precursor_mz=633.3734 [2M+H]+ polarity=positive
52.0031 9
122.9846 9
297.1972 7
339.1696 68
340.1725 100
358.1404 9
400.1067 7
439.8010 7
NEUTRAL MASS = 316.1821
FORMULA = C15H28N2O3S
GROUPS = amide, sulfonamide, piperidine
SMILES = CC(NS(C)(=O)=O)C(=O)N1CCCC2(CCCCCC2)C1
INSTRUMENT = Bruker timsTOF Pro 2
COLLISION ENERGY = 20 eV
CCS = 234.0
